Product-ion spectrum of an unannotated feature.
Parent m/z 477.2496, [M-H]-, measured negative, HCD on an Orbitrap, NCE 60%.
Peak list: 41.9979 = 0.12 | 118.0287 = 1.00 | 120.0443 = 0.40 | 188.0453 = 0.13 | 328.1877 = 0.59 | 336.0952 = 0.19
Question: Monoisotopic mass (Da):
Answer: 478.2580
Question: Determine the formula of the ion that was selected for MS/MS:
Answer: C27H33N4O4-
Question: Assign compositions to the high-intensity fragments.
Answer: 328.1877 C18H24N4O2-, 188.0453 C9H6N3O2-, 41.9979 CNO-
Question: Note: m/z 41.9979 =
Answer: CNO-
Question: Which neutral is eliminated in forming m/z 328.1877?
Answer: C9H9O2
Question: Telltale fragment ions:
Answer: 41.9979 = cyanate
Question: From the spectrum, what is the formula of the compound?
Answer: C27H34N4O4
Question: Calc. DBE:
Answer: 13
Question: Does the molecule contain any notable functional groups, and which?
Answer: amide; methoxy; tertiary amine; benzene ring; piperidine; pyrimidine
Question: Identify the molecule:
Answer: N-(3-(2-ethylpiperidin-1-yl)propyl)-3-(4-methoxybenzyl)-2,4-dioxo-1,2,3,4-tetrahydroquinazoline-7-carboxamide
Question: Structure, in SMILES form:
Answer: CCC1CCCCN1CCCNC(=O)c1ccc2c(=O)n(Cc3ccc(OC)cc3)c(=O)[nH]c2c1
